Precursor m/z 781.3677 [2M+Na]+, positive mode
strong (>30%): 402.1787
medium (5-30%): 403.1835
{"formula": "C22H25N3O3", "rdbe": "12", "instrument": "Bruker timsTOF Pro 2", "collision_energy": "40 eV", "ccs": "275.7"}
